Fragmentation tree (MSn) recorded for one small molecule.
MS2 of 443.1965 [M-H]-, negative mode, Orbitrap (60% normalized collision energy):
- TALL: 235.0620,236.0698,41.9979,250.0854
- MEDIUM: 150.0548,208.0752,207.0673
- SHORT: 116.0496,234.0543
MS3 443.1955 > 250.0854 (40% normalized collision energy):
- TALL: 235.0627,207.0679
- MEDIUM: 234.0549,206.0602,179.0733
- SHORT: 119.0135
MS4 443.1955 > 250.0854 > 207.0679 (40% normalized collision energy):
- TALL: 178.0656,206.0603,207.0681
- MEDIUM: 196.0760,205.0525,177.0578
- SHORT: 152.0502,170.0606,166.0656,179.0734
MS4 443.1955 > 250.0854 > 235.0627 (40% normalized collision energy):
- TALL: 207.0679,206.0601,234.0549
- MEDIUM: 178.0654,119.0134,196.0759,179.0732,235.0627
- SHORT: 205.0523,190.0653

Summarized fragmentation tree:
C27H27N2O4- -(C11H15NO2)-> C16H12NO2- -(C2H3O)-> C14H9NO-
C27H27N2O4- -(C11H15NO2)-> C16H12NO2- -(CH3)-> C15H9NO2-
Question: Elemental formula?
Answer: C27H28N2O4
Question: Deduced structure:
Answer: CCOc1ccc(C(CNC(=O)c2cccc(OC)c2)c2c[nH]c3ccccc23)cc1OC
